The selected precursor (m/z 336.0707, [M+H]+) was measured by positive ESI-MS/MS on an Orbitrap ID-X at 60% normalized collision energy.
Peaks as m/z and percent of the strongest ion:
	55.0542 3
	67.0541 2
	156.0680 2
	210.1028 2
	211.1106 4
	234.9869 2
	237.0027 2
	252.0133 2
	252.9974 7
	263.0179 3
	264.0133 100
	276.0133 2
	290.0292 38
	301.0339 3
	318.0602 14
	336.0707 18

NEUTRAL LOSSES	H2O (water) to 318.0602
FORMULA	C15H18BrN3O
SMILES	Cc1nc2nc(N3CCC(O)CC3)ccc2c(C)c1Br
